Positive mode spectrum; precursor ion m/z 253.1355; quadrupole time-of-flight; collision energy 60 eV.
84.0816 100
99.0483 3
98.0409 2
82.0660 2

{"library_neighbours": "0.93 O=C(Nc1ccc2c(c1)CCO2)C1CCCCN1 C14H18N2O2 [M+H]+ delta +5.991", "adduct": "[M+H]+", "neutral_mass": "252.1274", "formula": "C13H17FN2O2", "fragments": "84.0816 C5H10N+", "diagnostic_ions": "84.0816 = tetrahydropyridinium (piperidine type)", "groups": "amide; methoxy; secondary amine; benzene ring; piperidine; aryl fluoride", "smiles": "COc1cc(F)cc(NC(=O)C2CCCCN2)c1", "name": "(2S)-N-(3-fluoro-5-methoxyphenyl)piperidine-2-carboxamide"}
